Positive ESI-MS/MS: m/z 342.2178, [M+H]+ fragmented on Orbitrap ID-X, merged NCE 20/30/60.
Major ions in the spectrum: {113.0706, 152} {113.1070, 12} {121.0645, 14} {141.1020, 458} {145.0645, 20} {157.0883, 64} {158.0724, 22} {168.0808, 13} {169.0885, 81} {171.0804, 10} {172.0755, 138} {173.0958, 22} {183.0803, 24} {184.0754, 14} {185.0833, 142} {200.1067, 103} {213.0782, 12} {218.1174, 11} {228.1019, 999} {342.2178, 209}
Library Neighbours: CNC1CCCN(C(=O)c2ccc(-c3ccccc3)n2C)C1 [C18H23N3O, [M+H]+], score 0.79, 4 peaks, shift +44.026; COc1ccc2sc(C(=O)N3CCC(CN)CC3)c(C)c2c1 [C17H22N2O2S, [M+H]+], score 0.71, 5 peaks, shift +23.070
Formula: C20H27N3O2
Fragments: 228.1019 C14H14NO2+, 200.1067 C13H14NO+, 185.0833 C12H11NO+, 172.0755 C11H10NO+, 169.0885 C12H11N+, 157.0883 C11H11N+, 141.1020 C7H13N2O+, 113.0706 C5H9N2O+
Name: 1-[1-ETHYL-4-(4-METHOXYPHENYL)-1H-PYRROLE-2-CARBONYL]-4-METHYL-1,4-DIAZEPANE
Smiles: c1(OC)ccc(-c2cc(C(=O)N3CCCN(C)CC3)n(CC)c2)cc1
